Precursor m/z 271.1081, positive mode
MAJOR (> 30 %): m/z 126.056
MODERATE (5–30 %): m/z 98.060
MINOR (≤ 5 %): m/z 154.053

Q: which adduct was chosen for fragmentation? [M+H]+. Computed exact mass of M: 270.1004. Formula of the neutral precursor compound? C15H14N2O3. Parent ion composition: C15H15N2O3+. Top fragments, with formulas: 126.056 C6H8NO2+, 98.060 C5H8NO+. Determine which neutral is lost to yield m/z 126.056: C9H7NO. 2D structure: O=C1CCC(=O)N1C(C)C(=O)Nc1cccc(C#C)c1. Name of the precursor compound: 2-(2,5-dioxopyrrolidin-1-yl)-N-(3-ethynylphenyl)propanamide. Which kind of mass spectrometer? Bruker timsTOF Pro 2. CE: stepped 20/40/60 eV. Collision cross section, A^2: 166.1.
